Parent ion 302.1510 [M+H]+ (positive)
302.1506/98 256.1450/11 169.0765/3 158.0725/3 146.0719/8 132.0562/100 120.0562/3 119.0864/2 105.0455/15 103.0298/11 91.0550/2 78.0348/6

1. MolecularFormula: C16H19N3O3
2. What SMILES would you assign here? N#Cc1cccnc1N1CCC(C2CCC(C(=O)O)O2)CC1
3. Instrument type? Bruker timsTOF Pro 2
4. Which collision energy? 20/40/60 eV combined
